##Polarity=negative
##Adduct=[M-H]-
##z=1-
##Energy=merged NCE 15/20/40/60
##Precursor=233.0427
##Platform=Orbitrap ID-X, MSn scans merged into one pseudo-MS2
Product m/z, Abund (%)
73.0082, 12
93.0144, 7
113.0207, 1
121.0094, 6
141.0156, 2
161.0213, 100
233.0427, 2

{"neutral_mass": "234.0504", "precursor_ion": "C10H8F3O3-", "fragments": "121.0094 C7H2FO-; 73.0082 C6H-", "formula": "C10H9F3O3", "rdbe": "5", "groups": "carboxylic acid; benzene ring; trifluoromethyl", "smiles": "CC(Oc1ccccc1C(F)(F)F)C(=O)O"}
